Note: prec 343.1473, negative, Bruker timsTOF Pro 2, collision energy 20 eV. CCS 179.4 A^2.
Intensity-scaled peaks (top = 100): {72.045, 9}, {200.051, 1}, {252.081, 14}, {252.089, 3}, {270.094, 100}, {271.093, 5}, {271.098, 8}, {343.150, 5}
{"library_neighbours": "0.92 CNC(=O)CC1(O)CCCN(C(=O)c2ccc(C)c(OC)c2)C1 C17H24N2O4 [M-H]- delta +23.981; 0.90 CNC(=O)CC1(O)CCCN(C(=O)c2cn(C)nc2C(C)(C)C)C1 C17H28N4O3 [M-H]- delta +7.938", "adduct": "[M-H]-", "formula": "C19H21FN2O3", "fragments": "270.094 C16H13FNO2-; 252.089 C15H12N2O2-; 72.045 C3H6NO-", "name": "2-[1-(4-fluoronaphthalene-1-carbonyl)-3-hydroxypiperidin-3-yl]-N-methylacetamide", "smiles": "CNC(=O)CC1(O)CCCN(C(=O)c2ccc(F)c3ccccc23)C1"}
